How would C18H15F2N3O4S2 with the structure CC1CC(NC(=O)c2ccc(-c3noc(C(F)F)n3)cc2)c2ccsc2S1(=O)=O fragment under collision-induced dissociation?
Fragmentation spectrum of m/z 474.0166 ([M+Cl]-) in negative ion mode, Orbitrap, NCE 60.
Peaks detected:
(41.998 5) [CNO-] (63.962 7) [O2S-] (82.996 18) [C4H3S-] (105.001 13) [C3H5O2S-] (107.991 30) [C5H2NS-] (116.037 18) [C7H4N2-] (119.006 100) [C3HF2N2O-] (132.032 5) (144.032 5) (145.040 7) [C8H5N2O-] (146.957 9) (171.056 7) (224.028 17) (227.028 5) (253.031 7) (254.039 6)
